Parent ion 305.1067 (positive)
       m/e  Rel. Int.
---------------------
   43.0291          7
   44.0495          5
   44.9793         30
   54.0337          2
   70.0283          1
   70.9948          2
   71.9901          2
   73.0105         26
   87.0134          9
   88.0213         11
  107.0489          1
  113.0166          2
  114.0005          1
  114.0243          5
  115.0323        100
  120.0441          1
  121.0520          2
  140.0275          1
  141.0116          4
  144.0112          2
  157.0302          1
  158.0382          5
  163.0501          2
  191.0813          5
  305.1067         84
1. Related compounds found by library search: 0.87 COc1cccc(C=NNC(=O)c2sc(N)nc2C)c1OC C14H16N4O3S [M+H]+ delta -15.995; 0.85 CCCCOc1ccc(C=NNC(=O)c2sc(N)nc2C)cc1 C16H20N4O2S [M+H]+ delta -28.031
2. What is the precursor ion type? [M+H]+
3. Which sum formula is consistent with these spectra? C14H16N4O2S
4. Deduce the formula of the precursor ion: C14H17N4O2S+
5. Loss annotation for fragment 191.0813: C4H6N2S
6. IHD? 9
7. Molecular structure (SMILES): CCOc1ccccc1C=NNC(=O)c1sc(N)nc1C
8. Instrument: Orbitrap ID-X, MSn scans merged into one pseudo-MS2
9. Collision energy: stepped or merged NCE 15/20/30/40/60
